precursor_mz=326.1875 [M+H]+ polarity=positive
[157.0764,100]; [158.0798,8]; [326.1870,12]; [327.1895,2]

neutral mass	325.1790
formula	C19H23N3O2
fragments	157.0764 C10H9N2+
rdbe	10
smiles	O=C(O)C1CC2CCCCC2N1Cc1cnn(-c2ccccc2)c1
name	1-[(1-phenyl-1H-pyrazol-4-yl)methyl]-octahydro-1H-indole-2-carboxylic acid
instrument	Bruker timsTOF Pro 2
collision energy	20 eV
ccs	181.6
